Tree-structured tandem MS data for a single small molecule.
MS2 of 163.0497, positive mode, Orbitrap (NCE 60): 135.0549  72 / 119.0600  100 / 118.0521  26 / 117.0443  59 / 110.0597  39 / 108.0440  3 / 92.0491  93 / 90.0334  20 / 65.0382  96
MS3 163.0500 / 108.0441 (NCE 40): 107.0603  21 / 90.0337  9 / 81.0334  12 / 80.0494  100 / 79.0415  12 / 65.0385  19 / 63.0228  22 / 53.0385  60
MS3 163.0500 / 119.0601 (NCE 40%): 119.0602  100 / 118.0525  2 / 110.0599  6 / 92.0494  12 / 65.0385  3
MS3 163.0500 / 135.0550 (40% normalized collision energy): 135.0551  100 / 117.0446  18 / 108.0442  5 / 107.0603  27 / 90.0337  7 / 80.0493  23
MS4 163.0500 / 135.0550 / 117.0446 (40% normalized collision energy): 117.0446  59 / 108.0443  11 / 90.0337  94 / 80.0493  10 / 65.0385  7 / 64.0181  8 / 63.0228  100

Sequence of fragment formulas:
C8H7N2O2+, minus C2HNO gives C6H6NO+
C8H7N2O2+, minus CO2 gives C7H7N2+
C8H7N2O2+, minus CO gives C7H7N2O+, minus H2O gives C7H5N2+
Q: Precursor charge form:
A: [M+H]+
Q: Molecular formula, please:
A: C8H6N2O2
Q: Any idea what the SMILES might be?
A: O=C(O)c1cnc2[nH]ccc2c1
